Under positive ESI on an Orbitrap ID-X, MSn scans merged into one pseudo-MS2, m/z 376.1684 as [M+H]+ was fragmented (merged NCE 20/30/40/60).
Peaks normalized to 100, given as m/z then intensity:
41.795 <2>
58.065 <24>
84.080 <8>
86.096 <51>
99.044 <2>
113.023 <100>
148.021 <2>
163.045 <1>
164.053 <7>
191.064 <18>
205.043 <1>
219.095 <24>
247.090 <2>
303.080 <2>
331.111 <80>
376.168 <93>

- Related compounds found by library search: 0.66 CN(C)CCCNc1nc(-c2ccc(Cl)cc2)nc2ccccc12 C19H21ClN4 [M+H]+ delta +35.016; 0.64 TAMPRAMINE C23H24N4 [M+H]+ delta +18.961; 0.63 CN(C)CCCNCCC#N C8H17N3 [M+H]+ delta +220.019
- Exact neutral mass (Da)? 375.1617
- Which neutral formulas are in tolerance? C14H32Cl2N3O2P (+0.5 ppm), C20H18FN7 (+0.9 ppm), C19H25N3O3S (-1.4 ppm), C19H23ClFN5 (-3.9 ppm), C10H24F2N7O4P (+4.2 ppm); 42 CHNOPSFCl formulas within 5 ppm
- Suggest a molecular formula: C19H25N3O3S
- Key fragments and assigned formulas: 331.111 C17H19N2O3S+, 113.023 C5H5O3+, 86.096 C5H12N+
- Can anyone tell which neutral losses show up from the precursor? C2H7N (dimethylamine or ethylamine) to 331.111
- What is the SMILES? Cc1cc(C)c2nc(N(CCCN(C)C)C(=O)C3=COCCO3)sc2c1
